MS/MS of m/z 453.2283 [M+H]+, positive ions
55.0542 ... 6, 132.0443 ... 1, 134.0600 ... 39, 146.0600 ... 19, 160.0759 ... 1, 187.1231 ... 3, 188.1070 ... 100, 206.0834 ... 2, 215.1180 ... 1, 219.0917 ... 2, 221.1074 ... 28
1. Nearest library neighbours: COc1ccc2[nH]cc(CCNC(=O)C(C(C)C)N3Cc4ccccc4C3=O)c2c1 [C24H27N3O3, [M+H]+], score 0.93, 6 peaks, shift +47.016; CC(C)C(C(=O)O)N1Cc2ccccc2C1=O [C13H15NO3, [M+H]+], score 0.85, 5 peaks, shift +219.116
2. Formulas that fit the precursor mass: C28H28N4O2 (-0.4 ppm), C16H32N6O9 (-4.5 ppm), C20H35ClF2N4OS (+4.9 ppm); 75 CHNOPSFCl formulas within 5 ppm
3. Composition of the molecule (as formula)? C28H28N4O2
4. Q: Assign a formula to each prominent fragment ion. 221.1074 C15H13N2+, 188.1070 C12H14NO+, 146.0600 C9H8NO+, 134.0600 C8H8NO+, 55.0542 C4H7+
5. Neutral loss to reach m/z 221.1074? C13H16N2O2
6. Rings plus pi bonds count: 17
7. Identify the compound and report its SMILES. CC(C)C(C(=O)NC(Cc1ccccc1)c1nc2ccccc2[nH]1)N1Cc2ccccc2C1=O
8. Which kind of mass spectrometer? Orbitrap ID-X
9. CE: 60% (normalized)
